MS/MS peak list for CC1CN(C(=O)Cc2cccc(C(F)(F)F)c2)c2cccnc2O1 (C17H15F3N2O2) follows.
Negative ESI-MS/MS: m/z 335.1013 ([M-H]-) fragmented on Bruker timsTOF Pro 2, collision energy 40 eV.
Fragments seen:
+++ (>30%): 149.071,185.022
++ (5-30%): 108.033,165.015
+ (<5%): 145.008
Collision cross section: 177.1
